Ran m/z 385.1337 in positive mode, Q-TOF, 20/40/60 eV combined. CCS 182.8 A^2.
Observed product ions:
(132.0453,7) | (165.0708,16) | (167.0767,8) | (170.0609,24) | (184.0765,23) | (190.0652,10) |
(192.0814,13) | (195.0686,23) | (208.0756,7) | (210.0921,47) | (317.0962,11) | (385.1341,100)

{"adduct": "[M+H]+", "formula": "C19H20N4O3S", "smiles": "CCNS(=O)(=O)c1cccc(C(=O)Nc2cccc(Cn3ccnc3)c2)c1"}
